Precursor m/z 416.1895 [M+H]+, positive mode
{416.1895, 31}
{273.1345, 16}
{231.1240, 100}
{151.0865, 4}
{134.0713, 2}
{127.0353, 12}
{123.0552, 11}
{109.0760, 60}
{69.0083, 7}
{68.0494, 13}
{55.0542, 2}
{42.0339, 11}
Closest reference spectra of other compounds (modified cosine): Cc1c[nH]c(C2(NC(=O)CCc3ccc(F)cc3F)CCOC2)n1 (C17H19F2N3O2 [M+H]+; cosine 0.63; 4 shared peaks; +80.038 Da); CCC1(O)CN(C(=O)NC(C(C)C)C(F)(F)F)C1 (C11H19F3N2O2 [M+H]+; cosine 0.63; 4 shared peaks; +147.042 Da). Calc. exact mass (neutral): 415.1820. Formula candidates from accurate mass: C21H23F2N5O2 (+0.6 ppm), C14H30ClN5O7 (-2.8 ppm), C10H26ClF4N9O2 (-2.9 ppm), C16H26FN7O3S (+4.9 ppm); 55 CHNOPSFCl formulas within 5 ppm. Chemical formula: C21H23F2N5O2. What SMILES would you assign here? C(CC(=O)NCc1c(F)cccc1F)c1c(C)nn(-c2nc(=O)c(C)c(C)[nH]2)c1C. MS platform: Orbitrap ID-X, MSn scans merged into one pseudo-MS2. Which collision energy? stepped or merged NCE 20/40/45/60.
